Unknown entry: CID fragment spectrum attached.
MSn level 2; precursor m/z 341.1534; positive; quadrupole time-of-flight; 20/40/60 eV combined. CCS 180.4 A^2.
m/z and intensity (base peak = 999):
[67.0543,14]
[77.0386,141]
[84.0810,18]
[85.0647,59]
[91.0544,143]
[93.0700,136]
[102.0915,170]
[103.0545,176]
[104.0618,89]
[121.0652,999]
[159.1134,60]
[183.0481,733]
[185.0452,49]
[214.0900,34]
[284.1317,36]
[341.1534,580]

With [M+H]+ as the ion type, we get M = 341.1534 - 1.0073 = 340.1461.
Q: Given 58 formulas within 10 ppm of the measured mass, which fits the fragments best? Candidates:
C14H18F2N6O2 +0.6 ppm, 98%
C16H24N2O4S +1.3 ppm, 98%
C17H17FN6O +3.9 ppm, 98%
Coverage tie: C16H24N2O4S and C14H18F2N6O2. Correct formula C16H24N2O4S, mass error +1.3 ppm, RDBE 6.
The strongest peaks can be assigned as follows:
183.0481 C9H11O2S+, loss of C7H14N2O2
103.0545 C8H7+, loss of C8H18N2O4S
102.0915 C5H12NO+, loss of C11H13NO3S
91.0544 C7H7+, loss of C9H18N2O4S; benzyl/tropylium
77.0386 C6H5+, loss of C10H20N2O4S; phenyl
Annotation: CC(c1ccc(S(C)(=O)=O)cc1)N(C)C(=O)NCC1CCCO1, C16H24N2O4S
